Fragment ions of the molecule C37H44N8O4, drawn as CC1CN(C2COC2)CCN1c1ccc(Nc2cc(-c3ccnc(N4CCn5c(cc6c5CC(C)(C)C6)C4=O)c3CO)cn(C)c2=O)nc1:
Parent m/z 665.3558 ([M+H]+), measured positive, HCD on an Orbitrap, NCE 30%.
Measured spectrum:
Mz 647.3444 Int 1.00
Mz 399.1815 Int 0.24
Mz 218.1521 Int 0.17
Mz 247.1548 Int 0.13
Mz 665.3551 Int 0.07
Mz 248.1623 Int 0.05
